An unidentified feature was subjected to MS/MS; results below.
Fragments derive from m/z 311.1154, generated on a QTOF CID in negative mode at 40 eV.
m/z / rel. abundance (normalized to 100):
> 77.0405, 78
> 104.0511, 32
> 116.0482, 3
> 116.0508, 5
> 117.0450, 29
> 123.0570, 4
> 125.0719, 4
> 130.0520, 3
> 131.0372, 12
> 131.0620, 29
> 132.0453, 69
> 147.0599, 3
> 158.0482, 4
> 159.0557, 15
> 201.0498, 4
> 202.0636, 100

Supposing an [M-H]- ion, M works out to 311.1154 + 1.0073 = 312.1227 Da.
10 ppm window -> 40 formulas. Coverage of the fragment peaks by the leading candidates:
C16H16N4O3 +1.4 ppm, 98%
C14H21N2O4P -3.9 ppm, 100%
C13H20N4O3S -9.4 ppm, 100%
Parsimony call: C16H16N4O3 (+1.4 ppm, RDBE 11) beats C14H21N2O4P, which covers the fragments equally but needs more heteroatom kinds.
Identify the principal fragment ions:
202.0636 C10H8N3O2-, loss of C6H7NO
159.0557 C9H7N2O-, loss of C7H8N2O2
158.0482 C9H6N2O-, loss of C7H9N2O2
131.0620 C8H7N2-, loss of C8H8N2O3
123.0570 C6H7N2O-, loss of C10H8N2O2
117.0450 C7H5N2-, loss of C9H10N2O3
77.0405 C6H5-, loss of C10H10N4O3
Structural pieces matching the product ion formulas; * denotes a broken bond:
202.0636 *NC(=O)c1nn(-c2ccccc2)cc1O
159.0557 *c1nn(-c2ccccc2)cc1O
158.0482 *c1nn(-c2ccccc2)cc1O
123.0570 *NCc1c(C)noc1C
Answer: N-[(3,5-dimethyl-1,2-oxazol-4-yl)methyl]-4-hydroxy-1-phenyl-1H-pyrazole-3-carboxamide; C16H16N4O3; Cc1noc(C)c1CNC(=O)c1nn(-c2ccccc2)cc1O
